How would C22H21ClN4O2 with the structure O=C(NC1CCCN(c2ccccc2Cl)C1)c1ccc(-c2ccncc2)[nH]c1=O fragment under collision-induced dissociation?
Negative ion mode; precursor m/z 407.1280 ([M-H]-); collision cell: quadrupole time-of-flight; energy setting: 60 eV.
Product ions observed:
102.034;0.03 C7H4N-, 142.054;0.04 C9H6N2-, 143.062;0.10 C9H7N2-, 171.056;1.00 C10H7N2O-, 196.053;0.12
